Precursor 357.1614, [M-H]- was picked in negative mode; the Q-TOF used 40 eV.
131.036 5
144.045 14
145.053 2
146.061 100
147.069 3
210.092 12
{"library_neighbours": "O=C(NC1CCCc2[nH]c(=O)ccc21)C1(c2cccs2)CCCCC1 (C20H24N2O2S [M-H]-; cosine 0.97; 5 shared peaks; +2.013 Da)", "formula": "C23H22N2O2", "smiles": "Cc1cccc(-c2cccc(C(=O)NC3CCCc4[nH]c(=O)ccc43)c2)c1"}
